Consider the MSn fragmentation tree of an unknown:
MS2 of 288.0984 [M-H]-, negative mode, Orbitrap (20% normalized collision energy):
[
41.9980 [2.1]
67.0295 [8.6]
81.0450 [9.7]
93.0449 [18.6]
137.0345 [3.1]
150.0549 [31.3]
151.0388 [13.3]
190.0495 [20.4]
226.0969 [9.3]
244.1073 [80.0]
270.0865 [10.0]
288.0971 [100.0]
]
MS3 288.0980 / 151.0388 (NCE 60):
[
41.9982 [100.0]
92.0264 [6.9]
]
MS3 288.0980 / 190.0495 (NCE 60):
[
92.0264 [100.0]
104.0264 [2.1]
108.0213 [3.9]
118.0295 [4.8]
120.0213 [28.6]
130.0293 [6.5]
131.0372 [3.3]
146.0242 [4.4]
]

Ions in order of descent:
C14H14N3O4-, minus C4H6N2O gives C10H8NO3-
FORMULA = C14H15N3O4
CLASS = Carboxylic acids and derivatives / Amino acids, peptides, and analogues
SMILES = COc1ccc(C(=O)NC(Cc2cnc[nH]2)C(=O)O)cc1
